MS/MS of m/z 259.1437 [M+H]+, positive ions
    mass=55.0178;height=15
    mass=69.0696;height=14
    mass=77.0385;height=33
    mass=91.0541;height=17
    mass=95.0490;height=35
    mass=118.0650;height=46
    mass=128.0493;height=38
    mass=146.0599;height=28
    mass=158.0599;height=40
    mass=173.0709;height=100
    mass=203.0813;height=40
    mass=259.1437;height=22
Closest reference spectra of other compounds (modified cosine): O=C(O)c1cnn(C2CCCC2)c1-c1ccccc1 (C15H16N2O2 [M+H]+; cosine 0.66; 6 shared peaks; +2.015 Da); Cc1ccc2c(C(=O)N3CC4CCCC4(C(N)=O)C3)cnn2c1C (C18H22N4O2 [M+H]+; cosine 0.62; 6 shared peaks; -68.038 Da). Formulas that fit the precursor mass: C12H22ClF3 (+0.8 ppm), C15H18N2O2 (-1.6 ppm), C10H19ClN6 (+1.7 ppm), C6H20FN6O2P (-2.0 ppm); 8 CHNOPSFCl formulas within 5 ppm. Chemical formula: C15H18N2O2. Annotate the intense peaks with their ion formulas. 203.0813 C11H11N2O2+; 173.0709 C10H9N2O+; 158.0599 C10H8NO+; 128.0493 C9H6N+; 118.0650 C8H8N+. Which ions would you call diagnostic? 77.0385 = phenyl. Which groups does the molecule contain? amide, benzene ring. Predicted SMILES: c1cccc(C2=NOC(C(=O)NCCC(=C)C)C2)c1. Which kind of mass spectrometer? Orbitrap ID-X, MSn scans merged into one pseudo-MS2. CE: stepped or merged NCE 20/30/40/60.
